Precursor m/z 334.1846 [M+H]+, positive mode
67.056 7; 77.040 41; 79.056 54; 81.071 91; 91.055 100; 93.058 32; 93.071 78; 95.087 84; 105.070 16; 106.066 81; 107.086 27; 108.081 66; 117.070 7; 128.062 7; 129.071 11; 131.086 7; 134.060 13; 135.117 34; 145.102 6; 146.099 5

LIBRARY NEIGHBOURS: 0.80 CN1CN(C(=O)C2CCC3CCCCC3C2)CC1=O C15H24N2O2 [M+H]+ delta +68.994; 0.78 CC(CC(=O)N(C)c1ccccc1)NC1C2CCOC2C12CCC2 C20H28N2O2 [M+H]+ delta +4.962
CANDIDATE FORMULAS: C16H28FNO3S (-0.2 ppm), C17H21F2N5 (+2.5 ppm), C19H27NO2S (+3.2 ppm), C11H26ClF2N5O2 (+9.0 ppm), C10H26F2N5O3P (+9.6 ppm); 26 CHNOPSFCl formulas within 10 ppm
FORMULA: C19H27NO2S
FRAGMENTS: 95.087 C7H11+, 91.055 C7H7+, 81.071 C6H9+
GROUPS: amide, benzene ring
SMILES: C[S+]([O-])Cc1cccc(NC(=O)C2CCC3CCCCC3C2)c1
INSTRUMENT: Bruker timsTOF Pro 2
COLLISION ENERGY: 60 eV
CCS: 195.0
